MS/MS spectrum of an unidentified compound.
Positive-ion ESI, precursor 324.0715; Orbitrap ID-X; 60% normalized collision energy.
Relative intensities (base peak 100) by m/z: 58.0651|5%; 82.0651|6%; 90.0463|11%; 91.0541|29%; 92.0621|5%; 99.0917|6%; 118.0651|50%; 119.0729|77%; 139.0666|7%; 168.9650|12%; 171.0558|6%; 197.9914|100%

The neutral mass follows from [M+H]+ as 324.0715 - 1.0073 = 323.0642 Da.
The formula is C14H18BrN3O (+2.8 ppm, RDBE 7).
Product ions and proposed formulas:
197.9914 C8H9BrN+, loss of C6H10N2O
168.9650 C7H6Br+, loss of C7H13N3O
119.0729 C8H9N+, loss of C6H10BrN2O
118.0651 C8H8N+, loss of C6H11BrN2O
91.0541 C7H7+, loss of C7H12BrN3O
Cleaved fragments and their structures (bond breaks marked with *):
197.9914 *CNc1ccc(C)c(Br)c1
168.9650 *c1ccc(C)c(Br)c1
119.0729 *CNc1ccc(C)c(*)c1
118.0651 *CNc1ccc(C)c(*)c1
The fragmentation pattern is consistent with Cc1ccc(NCc2nc(CC(C)C)no2)cc1Br, formula C14H18BrN3O.
